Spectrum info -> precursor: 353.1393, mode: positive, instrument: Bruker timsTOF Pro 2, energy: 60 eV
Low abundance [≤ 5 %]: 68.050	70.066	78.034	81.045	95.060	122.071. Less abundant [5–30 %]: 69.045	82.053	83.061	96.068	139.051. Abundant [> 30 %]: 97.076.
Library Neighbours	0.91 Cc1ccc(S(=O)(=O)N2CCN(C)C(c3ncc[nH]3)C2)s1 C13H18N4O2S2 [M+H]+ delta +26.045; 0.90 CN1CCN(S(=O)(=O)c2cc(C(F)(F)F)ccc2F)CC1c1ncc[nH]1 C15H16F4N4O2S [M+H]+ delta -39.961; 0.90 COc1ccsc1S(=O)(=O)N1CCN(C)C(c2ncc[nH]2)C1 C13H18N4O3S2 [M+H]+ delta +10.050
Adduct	[M+H]+
Formula	C14H20N6O3S
Fragments	122.071 C6H8N3+, 97.076 C5H9N2+, 96.068 C5H8N2+, 83.061 C4H7N2+, 82.053 C4H6N2+, 81.045 C4H5N2+, 70.066 C4H8N+, 69.045 C3H5N2+
Smiles	C1(c2ncc[nH]2)CN(S(=O)(=O)c2cc(C(N)=O)n(C)c2)CCN1C
